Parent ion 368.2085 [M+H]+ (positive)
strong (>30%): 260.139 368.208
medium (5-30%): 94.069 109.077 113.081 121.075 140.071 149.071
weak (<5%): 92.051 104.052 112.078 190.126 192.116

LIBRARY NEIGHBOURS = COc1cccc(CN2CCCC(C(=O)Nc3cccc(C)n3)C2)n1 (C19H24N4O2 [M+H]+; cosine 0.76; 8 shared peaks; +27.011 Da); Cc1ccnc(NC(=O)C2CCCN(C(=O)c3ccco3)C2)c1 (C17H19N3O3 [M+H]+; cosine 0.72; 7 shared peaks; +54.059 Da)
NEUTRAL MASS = 367.2008
FORMULA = C20H25N5O2
PRECURSOR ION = C20H26N5O2+
FRAGMENTS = 192.116 C10H14N3O+, 140.071 C7H10NO2+, 109.077 C6H9N2+
SMILES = Cc1ccc(NC(=O)C2CCN(C(=O)C3CCn4cncc4C3)CC2)nc1
NAME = 1-{5H,6H,7H,8H-imidazo[1,5-a]pyridine-7-carbonyl}-N-(5-methylpyridin-2-yl)piperidine-4-carboxamide
INSTRUMENT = Bruker timsTOF Pro 2
COLLISION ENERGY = 20/40/60 eV combined
CCS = 195.9
